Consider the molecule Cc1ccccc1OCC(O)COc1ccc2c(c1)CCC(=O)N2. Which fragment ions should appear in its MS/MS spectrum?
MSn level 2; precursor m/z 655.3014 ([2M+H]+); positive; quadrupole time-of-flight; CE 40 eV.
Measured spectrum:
# abundant (over 30%)
328.155
# less abundant (5 to 30%)
147.081; 202.088
# low abundance (up to 5%)
164.073
Ion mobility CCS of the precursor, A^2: 287.9
